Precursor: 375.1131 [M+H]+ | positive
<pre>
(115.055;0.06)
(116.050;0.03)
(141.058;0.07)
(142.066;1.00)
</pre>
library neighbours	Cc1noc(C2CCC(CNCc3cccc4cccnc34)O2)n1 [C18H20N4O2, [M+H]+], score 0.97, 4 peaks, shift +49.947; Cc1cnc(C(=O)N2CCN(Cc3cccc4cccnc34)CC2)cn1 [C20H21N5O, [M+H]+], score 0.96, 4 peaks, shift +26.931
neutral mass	374.1049
candidate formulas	C17H18N4O4S (+2.5 ppm), C10H23N4O7PS (+8.9 ppm), C7H19F5N8S2 (-9.6 ppm); 140 CHNOPSFCl formulas within 10 ppm
formula	C17H18N4O4S
precursor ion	C17H19N4O4S+
smiles	Cc1nnc(C2CN(S(=O)(=O)Cc3cccc4cccnc34)CCO2)o1
name	8-({[2-(5-methyl-1,3,4-oxadiazol-2-yl)morpholin-4-yl]sulfonyl}methyl)quinoline
instrument	Bruker timsTOF Pro 2
collision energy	60 eV
ccs	178.8
